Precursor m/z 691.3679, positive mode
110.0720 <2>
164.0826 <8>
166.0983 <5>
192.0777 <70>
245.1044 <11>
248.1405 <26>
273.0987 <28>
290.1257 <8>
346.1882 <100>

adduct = [2M+H]+
formula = C17H23N5O3
fragments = 346.1882 C17H24N5O3+; 273.0987 C13H13N4O3+; 192.0777 C9H10N3O2+
rdbe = 9
smiles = C(=O)(NCc1ccno1)C1CC(=O)N(C(C)(C)C)C1c1cnn(C)c1
name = 1-tert-butyl-2-(1-methyl-1H-pyrazol-4-yl)-N-[(1,2-oxazol-5-yl)methyl]-5-oxopyrrolidine-3-carboxamide
instrument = Bruker timsTOF Pro 2
collision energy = 20/40/60 eV combined
ccs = 261.8
